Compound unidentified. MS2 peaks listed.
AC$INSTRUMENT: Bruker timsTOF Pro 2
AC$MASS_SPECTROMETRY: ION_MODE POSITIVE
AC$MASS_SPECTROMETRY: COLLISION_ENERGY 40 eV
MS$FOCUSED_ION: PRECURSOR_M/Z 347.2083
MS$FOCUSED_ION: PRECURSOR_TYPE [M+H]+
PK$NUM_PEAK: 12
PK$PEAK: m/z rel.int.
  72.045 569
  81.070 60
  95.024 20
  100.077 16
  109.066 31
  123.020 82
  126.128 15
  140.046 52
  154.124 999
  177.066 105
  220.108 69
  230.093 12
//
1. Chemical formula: C18H26N4O3
2. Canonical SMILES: CN(C)C(=O)C1CCCC(NC(=O)c2cnc(OCC3CC3)cn2)C1
3. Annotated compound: 5-(cyclopropylmethoxy)-N-[3-(dimethylcarbamoyl)cyclohexyl]pyrazine-2-carboxamide
